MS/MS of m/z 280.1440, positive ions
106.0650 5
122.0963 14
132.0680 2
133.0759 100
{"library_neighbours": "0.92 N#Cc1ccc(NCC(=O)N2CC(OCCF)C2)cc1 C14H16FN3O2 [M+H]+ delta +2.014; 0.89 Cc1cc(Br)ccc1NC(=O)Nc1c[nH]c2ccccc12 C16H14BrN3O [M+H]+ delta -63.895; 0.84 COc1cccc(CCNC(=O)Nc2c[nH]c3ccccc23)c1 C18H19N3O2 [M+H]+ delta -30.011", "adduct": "[M+H]+", "formula": "C17H17N3O", "fragments": "133.0759 C8H9N2+, 122.0963 C8H12N+, 106.0650 C7H8N+", "groups": "urea, benzene ring, indole", "smiles": "CCc1ccc(NC(=O)Nc2c[nH]c3ccccc23)cc1", "instrument": "Orbitrap ID-X", "collision_energy": "NCE 30"}
